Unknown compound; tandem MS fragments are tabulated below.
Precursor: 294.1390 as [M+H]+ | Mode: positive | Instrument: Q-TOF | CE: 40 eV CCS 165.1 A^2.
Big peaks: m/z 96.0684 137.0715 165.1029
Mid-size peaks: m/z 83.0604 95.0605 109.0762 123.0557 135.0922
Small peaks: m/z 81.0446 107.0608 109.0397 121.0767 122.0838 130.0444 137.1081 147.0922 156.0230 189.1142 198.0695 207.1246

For [M+H]+ the neutral molecule weighs 294.1390 - 1.0073 = 293.1317.
Of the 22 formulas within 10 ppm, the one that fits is C13H19N5OS (+2.4 ppm, RDBE 7).
Sub-formulas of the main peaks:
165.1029 C9H13N2O+, loss of C4H7N3S
137.0715 C7H9N2O+, loss of C6H11N3S
123.0557 C6H7N2O+, loss of C7H13N3S
96.0684 C5H8N2+, loss of C8H12N3OS
95.0605 C5H7N2+, loss of C8H13N3OS
ID: CCc1nsc(NC2CCCOC2c2nccn2C)n1  FORMULA: C13H19N5OS
Closely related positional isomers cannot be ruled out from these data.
